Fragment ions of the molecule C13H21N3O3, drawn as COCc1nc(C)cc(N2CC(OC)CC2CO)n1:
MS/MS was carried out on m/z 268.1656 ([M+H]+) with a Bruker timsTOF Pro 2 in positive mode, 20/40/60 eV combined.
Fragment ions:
Minor (<5%): 107.0609	250.1556. Moderate (5-30%): 147.0800	148.0873	173.0952	174.1030	205.1212. Major (>30%): 268.1664.
